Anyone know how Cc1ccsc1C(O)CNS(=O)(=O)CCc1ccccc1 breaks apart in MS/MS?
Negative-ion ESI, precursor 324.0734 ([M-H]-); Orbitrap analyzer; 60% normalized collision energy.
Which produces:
**dominant** 63.9622 64.9700 97.0116
**intermediate** 58.0296 70.9959 72.0089
**minor** 44.9979 48.9751 75.9861 79.9810 121.9918 141.0018
